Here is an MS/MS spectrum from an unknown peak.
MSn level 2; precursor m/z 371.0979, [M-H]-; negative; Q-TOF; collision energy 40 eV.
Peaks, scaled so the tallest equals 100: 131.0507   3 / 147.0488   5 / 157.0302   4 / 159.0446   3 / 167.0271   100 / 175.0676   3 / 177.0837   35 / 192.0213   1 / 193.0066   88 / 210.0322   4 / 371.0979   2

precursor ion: C20H17ClFN2O2-
fragments: 193.0066 C10H6ClO2-, 177.0837 C10H10FN2-, 167.0271 C9H8ClO-
formula: C20H18ClFN2O2
rdbe: 12
smiles: c1cc2c(CCNC(=O)Cc3cc(Cl)cc4c3OCC4)c[nH]c2cc1F
